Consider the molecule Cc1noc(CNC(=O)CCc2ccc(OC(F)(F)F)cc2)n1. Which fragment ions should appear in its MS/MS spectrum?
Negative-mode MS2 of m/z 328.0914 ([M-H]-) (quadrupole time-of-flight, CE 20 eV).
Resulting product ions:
71.0252 192
84.9909 52
99.0204 70
215.0335 42
232.0600 999
242.0436 256
244.0596 81
260.0549 31
287.0663 230
328.0925 219
Collision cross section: 176.0
